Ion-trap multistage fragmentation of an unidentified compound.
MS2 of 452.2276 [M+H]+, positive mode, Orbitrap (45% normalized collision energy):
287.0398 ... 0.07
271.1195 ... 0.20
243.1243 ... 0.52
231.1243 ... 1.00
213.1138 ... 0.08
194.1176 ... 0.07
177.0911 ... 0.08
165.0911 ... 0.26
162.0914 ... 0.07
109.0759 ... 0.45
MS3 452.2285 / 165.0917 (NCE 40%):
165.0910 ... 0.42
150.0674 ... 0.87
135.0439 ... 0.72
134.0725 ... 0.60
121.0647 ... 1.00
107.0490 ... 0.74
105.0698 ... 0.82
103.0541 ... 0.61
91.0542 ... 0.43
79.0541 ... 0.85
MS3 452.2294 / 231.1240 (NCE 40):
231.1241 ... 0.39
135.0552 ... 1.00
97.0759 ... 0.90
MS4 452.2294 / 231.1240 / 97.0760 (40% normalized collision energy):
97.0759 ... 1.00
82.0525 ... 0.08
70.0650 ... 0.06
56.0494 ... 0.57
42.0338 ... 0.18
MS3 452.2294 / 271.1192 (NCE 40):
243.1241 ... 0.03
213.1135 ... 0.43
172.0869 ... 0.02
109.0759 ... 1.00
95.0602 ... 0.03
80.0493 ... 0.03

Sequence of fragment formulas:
C24H30N5O4+, minus C14H17N5O2 gives C10H13O2+
C24H30N5O4+, minus C12H15NO3 gives C12H15N4O+, minus C7H6N2O gives C5H9N2+
C24H30N5O4+, minus C10H15NO2 gives C14H15N4O2+
Q: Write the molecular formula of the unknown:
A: C24H29N5O4
Q: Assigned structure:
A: COc1ccc(CCNC(=O)Cn2c(-n3nc(C)cc3C)nc3c(c2=O)CCC3)cc1OC
